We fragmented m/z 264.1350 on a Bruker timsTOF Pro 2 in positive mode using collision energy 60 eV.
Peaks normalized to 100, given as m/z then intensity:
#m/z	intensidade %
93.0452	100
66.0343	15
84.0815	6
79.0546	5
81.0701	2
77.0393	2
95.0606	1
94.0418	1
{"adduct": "[M+H]+", "formula": "C13H17N3O3", "groups": "carboxylic acid, amide, piperidine", "smiles": "Cc1nccnc1C(=O)N1CCCCC1CC(=O)O"}
